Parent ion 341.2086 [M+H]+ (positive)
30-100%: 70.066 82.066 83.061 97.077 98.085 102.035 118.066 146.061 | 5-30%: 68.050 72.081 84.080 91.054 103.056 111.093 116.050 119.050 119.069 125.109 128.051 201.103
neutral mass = 340.2012
formula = C18H24N6O
fragments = 146.061 C9H8NO+; 98.085 C5H10N2+; 70.066 C4H8N+
smiles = Cc1nnc(CN2CCN(CCOc3ccc(C#N)cc3)CC2)n1C
instrument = Bruker timsTOF Pro 2
collision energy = 60 eV
ccs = 183.2
